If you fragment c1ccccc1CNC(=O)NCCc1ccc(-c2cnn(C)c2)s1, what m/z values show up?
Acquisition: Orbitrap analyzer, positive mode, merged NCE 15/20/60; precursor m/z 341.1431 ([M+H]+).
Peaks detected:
over 30%: m/z 191.0637 [C10H11N2S+],208.0904 [C10H14N3S+]
5 to 30%: m/z 91.0540 [C7H7+],108.0807 [C7H10N+],150.0369,164.0526,234.0697 [C11H12N3OS+],341.1429 [C18H21N4OS+]
